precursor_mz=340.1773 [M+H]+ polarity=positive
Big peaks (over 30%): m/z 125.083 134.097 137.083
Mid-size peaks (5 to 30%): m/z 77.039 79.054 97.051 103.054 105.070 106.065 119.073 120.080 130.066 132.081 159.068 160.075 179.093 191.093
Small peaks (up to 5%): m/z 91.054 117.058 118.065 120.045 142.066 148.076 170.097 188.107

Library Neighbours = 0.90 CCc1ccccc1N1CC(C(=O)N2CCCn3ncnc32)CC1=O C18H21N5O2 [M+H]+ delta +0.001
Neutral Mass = 339.1695
Candidate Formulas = C13H24F3N5S (-1.3 ppm), C18H21N5O2 (+1.5 ppm), C15H25ClF3N3 (+3.3 ppm), C12H23F2N5O4 (-5.3 ppm), C13H21F4N5O (+5.3 ppm); 34 CHNOPSFCl formulas within 10 ppm
Formula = C18H21N5O2
Groups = amide, lactam, benzene ring
Smiles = CCc1cccc(N2CC(C(=O)N3CCCn4ncnc43)CC2=O)c1
Instrument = Bruker timsTOF Pro 2
Collision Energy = 60 eV
Ccs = 188.0
